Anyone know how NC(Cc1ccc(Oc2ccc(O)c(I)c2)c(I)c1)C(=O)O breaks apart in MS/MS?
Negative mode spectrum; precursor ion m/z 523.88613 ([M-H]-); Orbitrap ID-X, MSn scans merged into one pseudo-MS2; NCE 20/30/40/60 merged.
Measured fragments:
Intense [30-100%]: 126.90461 | Moderate [5-30%]: 506.85769	523.88467 | Faint [0-5%]: 72.00858	336.97111	351.98214
